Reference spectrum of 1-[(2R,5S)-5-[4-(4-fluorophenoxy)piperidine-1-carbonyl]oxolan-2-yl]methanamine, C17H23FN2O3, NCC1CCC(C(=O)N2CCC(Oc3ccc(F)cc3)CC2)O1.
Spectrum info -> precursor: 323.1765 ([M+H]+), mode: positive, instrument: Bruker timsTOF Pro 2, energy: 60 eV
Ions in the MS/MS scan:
- tall (> 30 %): 83.050, 84.081, 95.030, 125.040
- medium (5–30 %): 82.066, 112.076, 123.061, 151.056
CCS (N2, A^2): 183.5
